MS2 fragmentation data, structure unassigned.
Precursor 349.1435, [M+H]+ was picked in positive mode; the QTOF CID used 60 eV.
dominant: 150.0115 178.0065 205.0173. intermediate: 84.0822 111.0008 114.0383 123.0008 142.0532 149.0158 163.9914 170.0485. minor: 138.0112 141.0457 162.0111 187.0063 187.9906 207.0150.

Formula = C17H21ClN4O2
Name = 2-({1-[3-(2-chlorophenyl)-1H-pyrazole-4-carbonyl]piperidin-3-yl}amino)ethan-1-ol
Smiles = O=C(c1c[nH]nc1-c1ccccc1Cl)N1CCCC(NCCO)C1
